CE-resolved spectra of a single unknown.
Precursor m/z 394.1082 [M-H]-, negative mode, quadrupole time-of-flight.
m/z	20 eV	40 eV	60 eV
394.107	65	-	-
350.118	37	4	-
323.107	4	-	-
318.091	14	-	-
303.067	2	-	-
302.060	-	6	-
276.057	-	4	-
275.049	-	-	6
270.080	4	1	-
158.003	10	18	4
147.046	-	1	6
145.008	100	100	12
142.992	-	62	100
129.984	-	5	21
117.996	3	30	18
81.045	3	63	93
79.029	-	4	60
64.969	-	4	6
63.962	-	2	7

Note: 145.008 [C4H5N2O2S-] is the top peak at low CE, replaced by 142.992 [C4H3N2O2S-] once the energy is high.
Fragments: 350.118 C16H20N3O4S-; 318.091 C15H16N3O3S-; 158.003 C4H4N3O2S-; 145.008 C4H5N2O2S-; 142.992 C4H3N2O2S-; 129.984 C3H2N2O2S-; 117.996 C3H4NO2S-; 81.045 C4H5N2-
Formula: C17H21N3O6S
Smiles: C1CC(c2ccc(OC)cc2OC)N(S(=O)(=O)c2cnn(CC(=O)O)c2)C1
Name: 2-(4-{[2-(2,4-dimethoxyphenyl)pyrrolidin-1-yl]sulfonyl}-1H-pyrazol-1-yl)acetic acid
